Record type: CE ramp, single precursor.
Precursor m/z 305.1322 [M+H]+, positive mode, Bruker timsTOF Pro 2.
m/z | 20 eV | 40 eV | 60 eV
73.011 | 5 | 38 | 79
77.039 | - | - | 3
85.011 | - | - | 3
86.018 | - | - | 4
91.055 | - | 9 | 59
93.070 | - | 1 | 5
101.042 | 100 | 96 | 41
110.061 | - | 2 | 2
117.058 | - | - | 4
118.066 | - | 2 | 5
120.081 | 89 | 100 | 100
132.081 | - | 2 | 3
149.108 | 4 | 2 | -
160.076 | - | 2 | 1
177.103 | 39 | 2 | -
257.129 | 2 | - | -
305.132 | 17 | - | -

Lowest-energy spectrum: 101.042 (C5H9S+) on top. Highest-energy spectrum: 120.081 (C8H10N+) on top.
Q: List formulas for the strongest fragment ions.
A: 177.103 C10H13N2O+; 120.081 C8H10N+; 101.042 C5H9S+; 91.055 C7H7+; 73.011 C3H5S+
Q: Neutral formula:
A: C16H20N2O2S
Q: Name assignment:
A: 1-methyl-4-[1-(methylsulfanyl)cyclobutanecarbonyl]-2,3,4,5-tetrahydro-1H-1,4-benzodiazepin-2-one
Q: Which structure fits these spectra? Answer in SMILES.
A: CSC1(C(=O)N2CC(=O)N(C)c3ccccc3C2)CCC1
